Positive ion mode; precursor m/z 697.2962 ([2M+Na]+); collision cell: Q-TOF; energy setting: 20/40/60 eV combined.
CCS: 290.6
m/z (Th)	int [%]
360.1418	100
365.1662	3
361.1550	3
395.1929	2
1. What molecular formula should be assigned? C18H19N5O2
2. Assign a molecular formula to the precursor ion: C36H38N10NaO4+
